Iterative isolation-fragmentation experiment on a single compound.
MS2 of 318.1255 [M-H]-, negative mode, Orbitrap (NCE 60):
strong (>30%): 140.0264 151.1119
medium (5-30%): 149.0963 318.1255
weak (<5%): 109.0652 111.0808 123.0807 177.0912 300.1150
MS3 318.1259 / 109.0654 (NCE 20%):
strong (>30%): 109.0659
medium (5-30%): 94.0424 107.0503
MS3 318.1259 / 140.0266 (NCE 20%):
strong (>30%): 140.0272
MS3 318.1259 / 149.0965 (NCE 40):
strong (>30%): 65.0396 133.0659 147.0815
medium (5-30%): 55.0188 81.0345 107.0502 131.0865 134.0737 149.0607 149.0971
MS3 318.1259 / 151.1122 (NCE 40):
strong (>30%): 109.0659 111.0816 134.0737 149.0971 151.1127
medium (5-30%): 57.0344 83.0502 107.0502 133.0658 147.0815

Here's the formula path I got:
C18H21ClNO2-, minus C11H12ClNO gives C7H9O-
C18H21ClNO2-, minus C11H14O2 gives C7H7ClN-
C18H21ClNO2-, minus C8H8ClNO gives C10H13O-
C18H21ClNO2-, minus C8H6ClNO gives C10H15O-
1. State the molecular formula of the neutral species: C18H22ClNO2
2. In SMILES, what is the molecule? Cc1c(Cl)cccc1NC(=O)C12CCC(C)(C(=O)C1)C2(C)C
